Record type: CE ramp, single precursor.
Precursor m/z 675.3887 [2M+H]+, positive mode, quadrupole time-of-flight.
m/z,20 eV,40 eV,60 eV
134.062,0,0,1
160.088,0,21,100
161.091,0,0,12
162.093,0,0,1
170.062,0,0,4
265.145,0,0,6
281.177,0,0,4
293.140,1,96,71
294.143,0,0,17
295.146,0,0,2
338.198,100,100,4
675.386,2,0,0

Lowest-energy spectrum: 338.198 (C19H24N5O+) on top. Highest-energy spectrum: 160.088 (C9H10N3+) on top.
Q: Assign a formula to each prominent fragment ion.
338.198 C19H24N5O+; 293.140 C17H17N4O+; 160.088 C9H10N3+
Based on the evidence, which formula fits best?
C19H23N5O
Any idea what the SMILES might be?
N(Cc1cn2c(C)cc(C)nc2n1)c1ccc(C(=O)N(C)C)c(C)c1
